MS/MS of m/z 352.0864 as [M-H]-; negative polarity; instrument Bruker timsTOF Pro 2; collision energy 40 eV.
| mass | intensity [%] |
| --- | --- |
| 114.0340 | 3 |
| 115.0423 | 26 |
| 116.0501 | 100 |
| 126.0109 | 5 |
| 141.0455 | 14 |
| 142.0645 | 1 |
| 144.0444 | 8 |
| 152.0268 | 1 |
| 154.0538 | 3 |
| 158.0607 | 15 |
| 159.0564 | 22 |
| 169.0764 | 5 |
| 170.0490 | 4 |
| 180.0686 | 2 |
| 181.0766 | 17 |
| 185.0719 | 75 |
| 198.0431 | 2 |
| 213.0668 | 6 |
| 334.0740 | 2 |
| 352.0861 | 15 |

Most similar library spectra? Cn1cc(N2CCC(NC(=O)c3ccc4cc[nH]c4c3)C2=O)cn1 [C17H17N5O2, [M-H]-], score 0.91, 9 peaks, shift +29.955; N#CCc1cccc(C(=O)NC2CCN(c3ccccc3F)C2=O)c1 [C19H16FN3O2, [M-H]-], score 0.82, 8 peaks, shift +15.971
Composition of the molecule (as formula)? C19H16ClN3O2
Interpreted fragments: 185.0719 C11H9N2O-; 116.0501 C8H6N-; 115.0423 C8H5N-
Known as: N-[1-(3-chlorophenyl)-2-oxopyrrolidin-3-yl]-1H-indole-6-carboxamide
Q: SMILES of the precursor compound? c1c[nH]c2cc(C(=O)NC3CCN(c4cccc(Cl)c4)C3=O)ccc12
